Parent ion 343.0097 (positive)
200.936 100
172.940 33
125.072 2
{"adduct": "[M+H]+", "formula": "C13H12BrFN2O3", "smiles": "O=C(NCCN1C(=O)CCC1=O)c1ccc(Br)c(F)c1", "instrument": "Bruker timsTOF Pro 2", "collision_energy": "40 eV", "ccs": "169.5"}
